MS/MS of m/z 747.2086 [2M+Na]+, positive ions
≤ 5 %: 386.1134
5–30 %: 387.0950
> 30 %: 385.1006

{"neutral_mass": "362.1100", "formula": "C18H19FN2O3S", "instrument": "Bruker timsTOF Pro 2", "collision_energy": "40 eV", "ccs": "246.0"}
